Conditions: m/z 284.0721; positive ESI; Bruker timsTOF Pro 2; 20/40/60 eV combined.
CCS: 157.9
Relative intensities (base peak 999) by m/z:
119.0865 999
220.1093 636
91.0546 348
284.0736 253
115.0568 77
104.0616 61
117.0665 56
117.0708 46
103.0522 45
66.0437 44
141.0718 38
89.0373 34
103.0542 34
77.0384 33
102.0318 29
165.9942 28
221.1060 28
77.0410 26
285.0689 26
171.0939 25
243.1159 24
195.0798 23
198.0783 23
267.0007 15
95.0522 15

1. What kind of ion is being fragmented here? [M+Na]+
2. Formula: C14H15NO2S
3. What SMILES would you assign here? Cc1ccc(C)c(CS(=O)(=O)c2ccccn2)c1
